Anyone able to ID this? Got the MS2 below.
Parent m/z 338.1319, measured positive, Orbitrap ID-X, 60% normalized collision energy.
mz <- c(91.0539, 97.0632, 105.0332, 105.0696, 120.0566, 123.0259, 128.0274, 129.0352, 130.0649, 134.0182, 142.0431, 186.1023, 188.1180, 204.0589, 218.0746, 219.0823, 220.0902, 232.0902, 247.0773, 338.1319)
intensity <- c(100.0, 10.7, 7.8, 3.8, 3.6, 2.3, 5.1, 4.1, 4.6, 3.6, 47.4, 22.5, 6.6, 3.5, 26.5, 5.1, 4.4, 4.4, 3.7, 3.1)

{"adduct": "[M+H]+", "formula": "C19H19N3OS", "rdbe": "12", "groups": "ketone; thioether; benzene ring", "smiles": "Cn1c(CCc2ccccc2)nnc1SCC(=O)c1ccccc1"}
